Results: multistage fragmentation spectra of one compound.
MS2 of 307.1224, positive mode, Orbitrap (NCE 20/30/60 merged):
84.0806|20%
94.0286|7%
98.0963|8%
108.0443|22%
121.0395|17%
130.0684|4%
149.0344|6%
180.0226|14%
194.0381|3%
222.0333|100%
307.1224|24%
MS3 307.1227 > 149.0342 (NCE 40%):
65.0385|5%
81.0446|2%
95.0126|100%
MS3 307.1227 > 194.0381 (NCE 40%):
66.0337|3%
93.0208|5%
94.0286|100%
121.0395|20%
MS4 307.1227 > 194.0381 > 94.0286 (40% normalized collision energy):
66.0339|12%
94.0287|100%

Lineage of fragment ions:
C14H19N4O2S+ -(C6H11NO)-> C8H8N3OS+
Adduct	[M+H]+
Formula	C14H18N4O2S
Smiles	Cn1c(SCC(=O)N2CCCCC2)nnc1-c1ccco1
Name	5-(2-furyl)-4-methyl-4H-1,2,4-triazol-3-yl 2-oxo-2-(1-piperidinyl)ethyl sulfide
